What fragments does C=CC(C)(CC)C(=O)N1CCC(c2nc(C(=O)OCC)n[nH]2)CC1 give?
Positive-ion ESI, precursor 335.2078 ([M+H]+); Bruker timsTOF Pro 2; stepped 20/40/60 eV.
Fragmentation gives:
major [above 30% of base peak]: m/z 83.086 [C6H11+], 225.135 [C10H17N4O2+], 335.208 [C17H27N4O3+]
moderate [5-30%]: m/z 94.065 [C6H8N+], 111.092, 123.092, 162.066 [C8H8N3O+], 179.093 [C8H11N4O+], 223.119 [C10H15N4O2+], 251.114 [C11H15N4O3+], 307.213 [C16H27N4O2+]
minor [below 5%]: m/z 77.039 [C6H5+], 82.066 [C5H8N+], 205.073 [C9H9N4O2+]
Collision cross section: 180.7
